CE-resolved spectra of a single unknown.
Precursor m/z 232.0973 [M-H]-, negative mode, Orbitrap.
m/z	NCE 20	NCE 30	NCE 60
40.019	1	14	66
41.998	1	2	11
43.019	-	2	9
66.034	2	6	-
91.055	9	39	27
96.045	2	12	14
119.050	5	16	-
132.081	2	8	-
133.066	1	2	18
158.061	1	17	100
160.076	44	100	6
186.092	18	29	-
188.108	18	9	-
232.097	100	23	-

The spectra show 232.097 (C13H14NO3-) as the strongest signal at low energy, with 158.061 (C10H8NO-) taking its place at high energy.
Q: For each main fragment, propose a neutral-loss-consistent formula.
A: 188.108 C12H14NO-; 186.092 C12H12NO-; 160.076 C10H10NO-; 158.061 C10H8NO-; 133.066 C9H9O-; 119.050 C8H7O-; 96.045 C5H6NO-; 91.055 C7H7-
Q: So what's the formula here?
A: C13H15NO3
Q: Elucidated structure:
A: O=C(O)C1CCCN1C(=O)c1cccc(C)c1
